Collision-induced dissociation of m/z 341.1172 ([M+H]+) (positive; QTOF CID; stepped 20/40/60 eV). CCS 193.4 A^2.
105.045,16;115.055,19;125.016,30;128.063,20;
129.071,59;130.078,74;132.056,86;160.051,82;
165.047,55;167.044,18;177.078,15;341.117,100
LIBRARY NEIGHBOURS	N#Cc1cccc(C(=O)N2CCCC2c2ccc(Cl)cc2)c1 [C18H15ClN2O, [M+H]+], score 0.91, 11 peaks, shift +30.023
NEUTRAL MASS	340.1091
FORMULA	C18H17ClN4O
GROUPS	amide, benzene ring, pyridine, imidazole, aryl chloride
SMILES	Cc1nc2nccc(C(=O)NC3CC(c4ccc(Cl)cc4)C3)c2[nH]1
NAME	2-methyl-N-[(1r,3r)-3-(4-chlorophenyl)cyclobutyl]-3H-imidazo[4,5-b]pyridine-7-carboxamide
